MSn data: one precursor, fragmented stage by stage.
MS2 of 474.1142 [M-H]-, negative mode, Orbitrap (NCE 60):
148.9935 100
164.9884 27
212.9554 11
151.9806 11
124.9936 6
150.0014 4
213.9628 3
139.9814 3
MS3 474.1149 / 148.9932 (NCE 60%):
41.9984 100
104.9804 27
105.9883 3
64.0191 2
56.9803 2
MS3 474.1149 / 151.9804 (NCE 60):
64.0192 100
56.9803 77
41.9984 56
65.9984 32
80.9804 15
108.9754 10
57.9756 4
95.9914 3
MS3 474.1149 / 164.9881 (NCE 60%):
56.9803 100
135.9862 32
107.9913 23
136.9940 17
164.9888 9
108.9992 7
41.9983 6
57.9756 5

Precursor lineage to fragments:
C22H24N3O5S2-, minus C15H21N2O4S gives C7H3NOS-
- Chemical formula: C22H25N3O5S2
- Compound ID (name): N-[(4-ETHOXYPHENYL)METHYL]-1-[(2-OXO-2,3-DIHYDRO-1,3-BENZOTHIAZOL-6-YL)SULFONYL]PIPERIDINE-4-CARBOXAMIDE
- Elucidated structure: CCOc1ccc(CNC(=O)C2CCN(S(=O)(=O)c3ccc4[nH]c(=O)sc4c3)CC2)cc1
